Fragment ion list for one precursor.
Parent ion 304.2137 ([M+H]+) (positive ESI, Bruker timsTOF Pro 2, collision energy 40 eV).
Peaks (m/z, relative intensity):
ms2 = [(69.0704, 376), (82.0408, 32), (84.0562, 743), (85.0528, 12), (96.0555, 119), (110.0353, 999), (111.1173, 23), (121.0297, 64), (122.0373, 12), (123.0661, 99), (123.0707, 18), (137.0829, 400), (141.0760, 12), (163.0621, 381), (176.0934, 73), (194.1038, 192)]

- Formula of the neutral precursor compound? C16H25N5O
- Top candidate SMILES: CN(C(=O)Nc1ccn(CCC#N)n1)C1CCCCCCC1
